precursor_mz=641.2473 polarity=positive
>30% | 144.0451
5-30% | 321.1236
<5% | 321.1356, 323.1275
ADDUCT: [2M+H]+
FORMULA: C16H20N2O3S
RDBE: 8
SMILES: CN(C(=O)c1ccc2[nH]ccc2c1)C1CCCC1S(C)(=O)=O
INSTRUMENT: Bruker timsTOF Pro 2
COLLISION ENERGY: 40 eV
CCS: 236.7
